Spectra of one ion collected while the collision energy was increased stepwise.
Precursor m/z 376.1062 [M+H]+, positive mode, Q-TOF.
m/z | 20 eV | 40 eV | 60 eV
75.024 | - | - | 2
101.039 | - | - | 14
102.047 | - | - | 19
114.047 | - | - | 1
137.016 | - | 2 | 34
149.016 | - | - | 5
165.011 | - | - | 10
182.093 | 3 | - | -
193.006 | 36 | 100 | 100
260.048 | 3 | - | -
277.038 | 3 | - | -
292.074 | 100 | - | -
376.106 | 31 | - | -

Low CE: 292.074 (C15H15ClNO3+) most intense. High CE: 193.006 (C10H6ClO2+) most intense.
Fragment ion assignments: 292.074 C15H15ClNO3+; 193.006 C10H6ClO2+; 137.016 C8H6Cl+; 102.047 C8H6+; 101.039 C8H5+
Top-ranked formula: C18H18ClN3O4
Suggested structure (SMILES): C1(OC)CC(c2nnc(C)o2)N(C(=O)c2oc3c(Cl)cccc3c2C)C1
